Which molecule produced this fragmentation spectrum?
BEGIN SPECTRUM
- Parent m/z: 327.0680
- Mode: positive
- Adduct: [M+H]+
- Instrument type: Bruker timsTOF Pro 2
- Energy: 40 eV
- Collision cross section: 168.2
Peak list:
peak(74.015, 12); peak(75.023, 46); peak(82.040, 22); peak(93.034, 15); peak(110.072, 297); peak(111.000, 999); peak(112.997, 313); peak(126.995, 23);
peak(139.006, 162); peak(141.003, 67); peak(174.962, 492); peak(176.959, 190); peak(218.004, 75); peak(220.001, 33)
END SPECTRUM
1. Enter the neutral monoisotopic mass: 326.0604
2. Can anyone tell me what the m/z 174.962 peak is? C6H4ClO2S+
3. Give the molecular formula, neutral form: C13H15ClN4O2S
4. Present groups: sulfonamide, benzene ring, aryl chloride
5. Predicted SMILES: O=S(=O)(NCCn1cnnc1C1CC1)c1ccccc1Cl
6. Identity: 2-chloro-N-[2-(3-cyclopropyl-4H-1,2,4-triazol-4-yl)ethyl]benzene-1-sulfonamide
